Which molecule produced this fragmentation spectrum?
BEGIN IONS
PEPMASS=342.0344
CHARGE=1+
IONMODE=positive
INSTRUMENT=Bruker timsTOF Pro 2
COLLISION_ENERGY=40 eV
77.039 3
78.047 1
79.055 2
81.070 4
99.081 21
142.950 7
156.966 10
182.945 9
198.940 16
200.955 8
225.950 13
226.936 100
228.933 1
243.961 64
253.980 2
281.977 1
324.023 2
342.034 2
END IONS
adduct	[M+H]+
neutral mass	341.0263
precursor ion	C14H17BrNO4+
formula	C14H16BrNO4
groups	carboxylic acid; amide; benzene ring; aryl bromide
smiles	CC1(NC(=O)c2cc(Br)cc(C(=O)O)c2)CCCOC1
name	3-bromo-5-[(3-methyloxan-3-yl)carbamoyl]benzoic acid
